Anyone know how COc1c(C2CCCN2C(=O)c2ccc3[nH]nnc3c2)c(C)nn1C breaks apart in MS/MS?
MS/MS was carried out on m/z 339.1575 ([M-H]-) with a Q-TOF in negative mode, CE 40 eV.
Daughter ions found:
w (<5%): 185.046 [C9H5N4O-] 295.095 [C14H11N6O2-] 163.075 267.088 161.047 [C7H5N4O-] 131.048
m (5-30%): 173.047 [C8H5N4O-] 145.029 90.035 [C6H4N-]
s (>30%): 117.034 187.062 [C9H7N4O-] 178.099 [C9H12N3O-]
CCS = 180.2
